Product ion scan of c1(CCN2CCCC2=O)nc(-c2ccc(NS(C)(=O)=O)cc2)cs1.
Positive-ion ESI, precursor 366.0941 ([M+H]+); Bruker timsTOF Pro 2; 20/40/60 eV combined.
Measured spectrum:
281.043 : 1.00 (C12H13N2O2S2+) / 202.057 : 0.99 / 366.095 : 0.62 (C16H20N3O3S2+) / 201.049 : 0.30 (C11H9N2S+) / 175.046 : 0.14 (C10H9NS+) / 148.022 : 0.06 (C8H6NS+) / 169.077 : 0.04 / 117.058 : 0.03 / 157.077 : 0.02 / 174.037 : 0.02 (C10H8NS+) / 121.012 : 0.02 / 145.077 : 0.02
CCS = 190.6
